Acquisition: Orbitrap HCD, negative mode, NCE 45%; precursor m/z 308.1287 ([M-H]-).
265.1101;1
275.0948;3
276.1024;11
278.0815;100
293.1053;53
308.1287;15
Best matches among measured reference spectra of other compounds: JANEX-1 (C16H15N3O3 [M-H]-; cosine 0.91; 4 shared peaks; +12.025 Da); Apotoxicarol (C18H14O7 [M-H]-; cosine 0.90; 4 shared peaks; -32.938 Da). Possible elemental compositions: C17H21F2NS (-1.0 ppm), C19H19NO3 (-1.7 ppm), C12H16FN7O2 (+3.3 ppm), C12H25ClN3O2P (-4.3 ppm); 18 CHNOPSFCl formulas within 5 ppm. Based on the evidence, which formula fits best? C19H19NO3. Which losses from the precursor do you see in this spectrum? CH3 (a methyl radical) to 293.1053; CH4O (methanol) to 276.1024. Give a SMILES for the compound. c1(C)cc(C)c(-c2c(O)[nH]c3cc(OC)ccc3c2=O)c(C)c1.
